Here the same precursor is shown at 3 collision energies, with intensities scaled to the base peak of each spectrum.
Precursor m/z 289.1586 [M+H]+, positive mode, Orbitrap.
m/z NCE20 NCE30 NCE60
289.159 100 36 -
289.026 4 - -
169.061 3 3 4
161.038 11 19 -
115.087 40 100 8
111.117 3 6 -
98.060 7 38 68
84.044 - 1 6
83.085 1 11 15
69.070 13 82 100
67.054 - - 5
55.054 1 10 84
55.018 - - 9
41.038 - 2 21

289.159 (C13H25N2O3S+) is most intense at low collision energy but is overtaken by 69.070 (C5H9+) at high collision energy.
Identify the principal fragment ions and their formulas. 161.038 C5H9N2O2S+, 115.087 C5H11N2O+, 98.060 C5H8NO+, 83.085 C6H11+, 69.070 C5H9+, 55.054 C4H7+, 41.038 C3H5+. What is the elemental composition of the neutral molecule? C13H24N2O3S. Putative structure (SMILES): C1CCCCC1CCS(=O)(=O)NCC1CNC(=O)C1.
